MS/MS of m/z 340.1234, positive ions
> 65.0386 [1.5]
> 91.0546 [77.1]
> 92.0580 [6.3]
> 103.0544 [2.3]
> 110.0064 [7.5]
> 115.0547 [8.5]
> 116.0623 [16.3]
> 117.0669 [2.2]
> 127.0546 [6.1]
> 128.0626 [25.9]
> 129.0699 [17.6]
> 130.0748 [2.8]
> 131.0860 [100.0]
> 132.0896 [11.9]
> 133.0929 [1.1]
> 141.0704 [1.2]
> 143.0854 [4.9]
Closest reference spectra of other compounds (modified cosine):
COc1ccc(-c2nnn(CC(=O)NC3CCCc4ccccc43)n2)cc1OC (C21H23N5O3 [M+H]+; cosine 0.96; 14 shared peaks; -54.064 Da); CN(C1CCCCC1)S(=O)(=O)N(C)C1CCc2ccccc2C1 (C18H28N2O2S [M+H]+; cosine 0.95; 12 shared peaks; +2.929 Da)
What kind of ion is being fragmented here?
[M+H]+
What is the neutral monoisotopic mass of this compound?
339.1154
Which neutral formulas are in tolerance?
C17H17N5OS (+2.2 ppm), C14H23F2NO2S2 (+6.8 ppm), C16H16F3N3O2 (-9.8 ppm); 63 CHNOPSFCl formulas within 10 ppm
Provide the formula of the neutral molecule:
C17H17N5OS
Major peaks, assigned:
131.0860 C10H11+; 128.0626 C10H8+; 91.0546 C7H7+
Loss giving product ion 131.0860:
C7H7N5OS
What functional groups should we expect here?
amide; benzene ring; thiophene
What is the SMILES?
O=C(Cn1nnc(-c2cccs2)n1)NC1CCCc2ccccc21
Instrument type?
Bruker timsTOF Pro 2
Which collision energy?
60 eV
CCS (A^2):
189.0
